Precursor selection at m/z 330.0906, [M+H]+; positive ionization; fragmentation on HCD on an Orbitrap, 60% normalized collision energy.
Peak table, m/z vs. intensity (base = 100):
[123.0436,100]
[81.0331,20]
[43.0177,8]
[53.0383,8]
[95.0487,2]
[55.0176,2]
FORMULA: C16H15N3O3S
SMILES: Cc1cc(C(=O)N2CC(c3nc(-c4ccsc4)no3)C2)c(C)o1
